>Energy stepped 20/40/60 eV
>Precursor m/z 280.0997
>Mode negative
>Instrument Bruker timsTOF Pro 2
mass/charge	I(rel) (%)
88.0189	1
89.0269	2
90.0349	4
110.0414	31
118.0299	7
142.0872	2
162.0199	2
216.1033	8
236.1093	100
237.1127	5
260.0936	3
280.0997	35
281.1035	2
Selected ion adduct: [M-H]-. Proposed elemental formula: C14H16FNO4. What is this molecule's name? 3-(3,5-dimethyloxolane-2-amido)-4-fluorobenzoic acid. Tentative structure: CC1CC(C)C(C(=O)Nc2cc(C(=O)O)ccc2F)O1.
